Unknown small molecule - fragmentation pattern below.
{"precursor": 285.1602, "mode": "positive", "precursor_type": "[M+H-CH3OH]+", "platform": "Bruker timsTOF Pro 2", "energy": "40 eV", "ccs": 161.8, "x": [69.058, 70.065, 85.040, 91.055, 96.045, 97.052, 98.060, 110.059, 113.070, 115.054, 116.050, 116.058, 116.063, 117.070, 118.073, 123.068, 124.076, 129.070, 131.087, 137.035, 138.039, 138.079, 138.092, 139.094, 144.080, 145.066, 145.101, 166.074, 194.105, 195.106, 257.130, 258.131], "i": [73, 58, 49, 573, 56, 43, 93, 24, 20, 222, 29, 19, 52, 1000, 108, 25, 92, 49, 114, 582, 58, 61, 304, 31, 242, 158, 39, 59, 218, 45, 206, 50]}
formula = C18H24N2O3
smiles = COC(=O)N1CCC(NC(=O)C2(Cc3ccccc3)CCC2)C1
